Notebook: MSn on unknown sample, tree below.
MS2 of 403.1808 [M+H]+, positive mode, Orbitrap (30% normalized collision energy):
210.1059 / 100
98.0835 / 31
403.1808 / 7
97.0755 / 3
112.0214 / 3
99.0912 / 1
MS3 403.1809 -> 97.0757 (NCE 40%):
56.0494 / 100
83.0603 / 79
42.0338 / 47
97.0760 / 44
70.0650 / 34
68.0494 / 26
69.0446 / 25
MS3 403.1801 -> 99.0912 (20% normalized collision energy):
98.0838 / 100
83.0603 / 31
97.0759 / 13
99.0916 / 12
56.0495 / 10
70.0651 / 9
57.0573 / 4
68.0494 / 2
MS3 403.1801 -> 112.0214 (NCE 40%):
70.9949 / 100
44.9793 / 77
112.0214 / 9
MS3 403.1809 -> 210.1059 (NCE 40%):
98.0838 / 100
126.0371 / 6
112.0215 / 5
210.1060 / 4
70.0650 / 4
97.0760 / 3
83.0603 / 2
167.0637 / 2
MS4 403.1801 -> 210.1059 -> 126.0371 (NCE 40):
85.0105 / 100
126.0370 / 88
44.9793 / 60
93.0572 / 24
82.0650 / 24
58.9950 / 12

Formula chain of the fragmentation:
C20H27N4O3S+ -(C15H18N2O3S)-> C5H9N2+
C20H27N4O3S+ -(C15H16N2O3S)-> C5H11N2+
C20H27N4O3S+ -(C15H21N3O3)-> C5H6NS+
C20H27N4O3S+ -(C10H11NO3)-> C10H16N3S+ -(C4H8N2)-> C6H8NS+
1. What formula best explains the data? C20H26N4O3S
2. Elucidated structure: CCOC(=O)c1ccccc1NC(=O)CN1CCN(Cc2csc(C)n2)CC1
